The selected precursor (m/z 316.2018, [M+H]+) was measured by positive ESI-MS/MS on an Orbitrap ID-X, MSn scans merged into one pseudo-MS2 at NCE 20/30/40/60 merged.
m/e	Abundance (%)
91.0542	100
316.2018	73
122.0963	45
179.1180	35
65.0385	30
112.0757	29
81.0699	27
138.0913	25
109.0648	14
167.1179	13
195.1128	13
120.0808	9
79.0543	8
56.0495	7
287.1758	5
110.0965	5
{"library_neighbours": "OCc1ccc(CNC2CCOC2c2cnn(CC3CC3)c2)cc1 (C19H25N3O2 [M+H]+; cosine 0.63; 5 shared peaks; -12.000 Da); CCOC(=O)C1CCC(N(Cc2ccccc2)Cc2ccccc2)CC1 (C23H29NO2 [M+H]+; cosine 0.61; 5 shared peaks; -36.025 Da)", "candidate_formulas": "C18H25N3O2 (-0.5 ppm), C8H23F2N9O2 (+0.8 ppm), C9H27FN7O2P (-0.8 ppm), C10H27ClFN7O (-1.4 ppm); 11 CHNOPSFCl formulas within 5 ppm", "formula": "C18H25N3O2", "precursor_ion": "C18H26N3O2+", "diagnostic_ions": "91.0542 = benzyl/tropylium", "smiles": "CN(Cc1ccccc1)C(=O)CNC(=O)C1CC12CCNCC2"}
